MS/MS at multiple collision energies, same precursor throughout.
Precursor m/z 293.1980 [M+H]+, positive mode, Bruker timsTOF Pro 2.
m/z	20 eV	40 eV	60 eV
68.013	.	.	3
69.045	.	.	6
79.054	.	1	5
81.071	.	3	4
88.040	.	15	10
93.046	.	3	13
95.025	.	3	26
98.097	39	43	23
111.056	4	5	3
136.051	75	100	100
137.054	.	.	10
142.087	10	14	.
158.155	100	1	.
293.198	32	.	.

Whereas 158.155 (C9H20NO+) is the most intense fragment under gentle conditions, 136.051 (C6H6N3O+) prevails under harsh ones.
Major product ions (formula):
158.155 C9H20NO+; 142.087 C7H12NO2+; 136.051 C6H6N3O+; 98.097 C6H12N+; 93.046 C5H5N2+
Proposed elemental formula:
C15H24N4O2
Translate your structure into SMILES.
CCCOC1CCCN(C(=O)Nc2ccnc(C)n2)CC1
